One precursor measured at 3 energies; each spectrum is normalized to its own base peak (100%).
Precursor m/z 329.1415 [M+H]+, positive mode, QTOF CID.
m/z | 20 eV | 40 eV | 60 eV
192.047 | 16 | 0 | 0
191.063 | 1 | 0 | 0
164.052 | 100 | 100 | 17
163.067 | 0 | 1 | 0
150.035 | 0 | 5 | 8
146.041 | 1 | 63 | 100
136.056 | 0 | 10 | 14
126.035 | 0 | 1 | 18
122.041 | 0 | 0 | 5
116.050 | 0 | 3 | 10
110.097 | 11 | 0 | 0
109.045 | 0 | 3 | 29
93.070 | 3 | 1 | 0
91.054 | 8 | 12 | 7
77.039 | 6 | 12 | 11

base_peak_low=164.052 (C9H7FNO+); base_peak_high=146.041 (C9H5FN+)
- Assign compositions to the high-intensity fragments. 192.047 C10H7FNO2+; 164.052 C9H7FNO+; 146.041 C9H5FN+; 136.056 C8H7FN+; 110.097 C7H12N+; 109.045 C7H6F+; 91.054 C7H7+; 77.039 C6H5+
- Top-ranked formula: C17H17FN4O2
- Give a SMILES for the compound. C#CCCC1(CCNC(=O)CC2C(=O)Nc3c(F)cccc32)N=N1
